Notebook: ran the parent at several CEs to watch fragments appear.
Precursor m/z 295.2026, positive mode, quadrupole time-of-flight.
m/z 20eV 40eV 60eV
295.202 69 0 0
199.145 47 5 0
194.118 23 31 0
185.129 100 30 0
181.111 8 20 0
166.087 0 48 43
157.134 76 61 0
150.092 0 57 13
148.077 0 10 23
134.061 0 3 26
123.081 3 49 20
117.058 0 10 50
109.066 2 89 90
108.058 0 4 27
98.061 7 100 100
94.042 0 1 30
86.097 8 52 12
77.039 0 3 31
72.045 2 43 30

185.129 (C9H17N2O2+) dominates at low energy and 98.061 (C5H8NO+) at high energy.
Adduct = [M+H]+
Fragments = 199.145 C10H19N2O2+; 194.118 C11H16NO2+; 185.129 C9H17N2O2+; 181.111 C10H15NO2+; 166.087 C9H12NO2+; 157.134 C8H17N2O+; 150.092 C9H12NO+; 148.077 C9H10NO+
Formula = C16H26N2O3
Smiles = CCc1ccc(C2COCCN2CC(=O)NCC(C)C)o1
